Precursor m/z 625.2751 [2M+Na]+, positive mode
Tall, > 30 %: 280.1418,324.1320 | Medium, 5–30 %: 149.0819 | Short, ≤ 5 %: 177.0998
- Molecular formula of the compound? C16H19N3O3
- Annotated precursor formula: C32H38N6NaO6+
- Annotated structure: O=C(NCCOc1nnc(-c2ccccc2)o1)C1CCCC1
- Instrument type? Bruker timsTOF Pro 2
- CE: 60 eV
- Collision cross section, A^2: 251.9
